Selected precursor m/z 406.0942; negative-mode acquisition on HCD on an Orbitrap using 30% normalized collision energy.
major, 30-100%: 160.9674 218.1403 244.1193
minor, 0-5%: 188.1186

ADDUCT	[M-H]-
FORMULA	C17H19Cl2N7O
FRAGMENTS	244.1193 C12H14N5O-, 218.1403 C11H16N5-, 160.9674 C5H3Cl2N2-
RDBE	11
GROUPS	urea, pyridine, pyrazole, aryl chloride
SMILES	Cc1nn(C)c2nc(NNC(=O)Nc3cc(Cl)nc(Cl)c3)cc(C(C)C)c12
